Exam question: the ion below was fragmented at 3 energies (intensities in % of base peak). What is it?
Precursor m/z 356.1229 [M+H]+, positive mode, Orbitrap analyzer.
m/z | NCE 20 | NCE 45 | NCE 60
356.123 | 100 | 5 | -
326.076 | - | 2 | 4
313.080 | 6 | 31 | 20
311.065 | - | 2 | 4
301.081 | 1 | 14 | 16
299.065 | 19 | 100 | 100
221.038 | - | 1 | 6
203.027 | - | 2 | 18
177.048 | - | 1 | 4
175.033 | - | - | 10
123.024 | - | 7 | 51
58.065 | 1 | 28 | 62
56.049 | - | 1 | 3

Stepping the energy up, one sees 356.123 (C19H19FN3OS+) lose its lead to 299.065 (C16H12FN2OS+).
FRAGMENTS: 313.080 C17H14FN2OS+, 301.081 C16H14FN2OS+, 299.065 C16H12FN2OS+, 203.027 C10H7N2OS+, 123.024 C7H4FO+, 58.065 C3H8N+
FORMULA: C19H18FN3OS
NAME: (3-amino-6-ethyl-5,6,7,8-tetrahydrothieno[2,3-b][1,6]naphthyridin-2-yl)(4-fluorophenyl)methanone
SMILES: CCN1CCc2nc3sc(C(=O)c4ccc(F)cc4)c(N)c3cc2C1
